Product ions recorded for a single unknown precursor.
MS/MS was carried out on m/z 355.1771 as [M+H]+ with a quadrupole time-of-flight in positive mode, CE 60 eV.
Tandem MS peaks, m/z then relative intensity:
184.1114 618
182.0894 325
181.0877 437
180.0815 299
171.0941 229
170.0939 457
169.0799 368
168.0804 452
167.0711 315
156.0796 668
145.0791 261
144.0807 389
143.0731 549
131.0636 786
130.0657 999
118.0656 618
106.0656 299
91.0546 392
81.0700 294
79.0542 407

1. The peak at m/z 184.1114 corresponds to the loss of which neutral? C6H9N3O3
2. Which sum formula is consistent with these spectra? C19H22N4O3
3. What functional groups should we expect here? amide, alcohol, benzene ring
4. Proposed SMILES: n1(C2COCC2O)cc(C(=O)N2CC3(CCCC3)c3ccccc32)nn1
5. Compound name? (3S,4R)-4-[4-({1',2'-dihydrospiro[cyclopentane-1,3'-indol]-1'-yl}carbonyl)-1H-1,2,3-triazol-1-yl]oxolan-3-ol
